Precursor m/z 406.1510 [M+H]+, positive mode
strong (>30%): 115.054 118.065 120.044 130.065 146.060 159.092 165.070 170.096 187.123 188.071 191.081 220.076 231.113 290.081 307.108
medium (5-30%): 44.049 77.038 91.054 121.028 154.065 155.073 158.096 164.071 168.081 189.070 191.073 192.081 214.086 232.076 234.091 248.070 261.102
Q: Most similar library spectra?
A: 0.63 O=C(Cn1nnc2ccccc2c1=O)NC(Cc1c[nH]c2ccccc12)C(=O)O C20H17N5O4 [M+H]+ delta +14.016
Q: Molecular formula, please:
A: C21H19N5O4
Q: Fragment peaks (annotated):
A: 231.113 C13H15N2O2+; 188.071 C11H10NO2+; 187.123 C12H15N2+; 130.065 C9H8N+; 118.065 C8H8N+
Q: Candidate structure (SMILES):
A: CC(C(=O)NC(Cc1c[nH]c2ccccc12)C(=O)O)n1nnc2ccccc2c1=O
Q: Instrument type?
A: Orbitrap ID-X, MSn scans merged into one pseudo-MS2
Q: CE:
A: NCE 15/20/40/60 merged
